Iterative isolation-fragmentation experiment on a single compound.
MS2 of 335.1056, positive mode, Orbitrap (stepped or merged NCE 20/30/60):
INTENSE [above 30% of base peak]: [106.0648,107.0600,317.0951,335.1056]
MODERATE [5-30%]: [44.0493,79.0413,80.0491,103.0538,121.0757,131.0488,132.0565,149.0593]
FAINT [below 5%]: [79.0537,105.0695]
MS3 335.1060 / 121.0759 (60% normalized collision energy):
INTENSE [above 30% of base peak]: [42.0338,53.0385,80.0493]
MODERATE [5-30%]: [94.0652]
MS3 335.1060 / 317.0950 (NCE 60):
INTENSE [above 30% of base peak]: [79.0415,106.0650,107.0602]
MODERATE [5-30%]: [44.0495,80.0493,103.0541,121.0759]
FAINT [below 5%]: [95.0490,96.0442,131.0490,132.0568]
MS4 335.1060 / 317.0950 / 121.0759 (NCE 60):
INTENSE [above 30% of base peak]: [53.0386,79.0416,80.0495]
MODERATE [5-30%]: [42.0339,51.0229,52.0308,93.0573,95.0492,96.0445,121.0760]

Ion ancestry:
C16H19N2O4S+, minus C9H10O4S gives C7H9N2+
C16H19N2O4S+, minus H2O gives C16H17N2O3S+, minus C9H8O3S gives C7H9N2+
What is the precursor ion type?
[M+H]+
What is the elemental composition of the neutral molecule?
C16H18N2O4S
Tentative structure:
CCc1ccc(S(=O)(=O)NC(C)c2cccnc2)cc1C(=O)O
Give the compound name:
2-ethyl-5-{[(1S)-1-(pyridin-3-yl)ethyl]sulfamoyl}benzoic acid
